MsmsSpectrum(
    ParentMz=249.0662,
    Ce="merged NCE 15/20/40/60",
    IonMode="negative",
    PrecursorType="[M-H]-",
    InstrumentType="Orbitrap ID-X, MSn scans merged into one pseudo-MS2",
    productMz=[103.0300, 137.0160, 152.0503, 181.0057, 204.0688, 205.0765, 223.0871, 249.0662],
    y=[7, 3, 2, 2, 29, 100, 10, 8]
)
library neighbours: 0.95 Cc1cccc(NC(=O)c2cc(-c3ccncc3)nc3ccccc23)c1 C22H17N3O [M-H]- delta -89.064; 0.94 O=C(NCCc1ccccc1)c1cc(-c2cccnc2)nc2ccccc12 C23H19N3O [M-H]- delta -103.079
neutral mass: 250.0742
candidate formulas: C15H10N2O2 (-3.0 ppm), C7H12ClFN6O (-4.2 ppm), C8H15F4O2P (-4.4 ppm); 10 CHNOPSFCl formulas within 5 ppm
formula: C15H10N2O2
precursor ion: C15H9N2O2-
groups: carboxylic acid; benzene ring; pyridine
smiles: O=C(O)c1cc(-c2cccnc2)nc2ccccc12
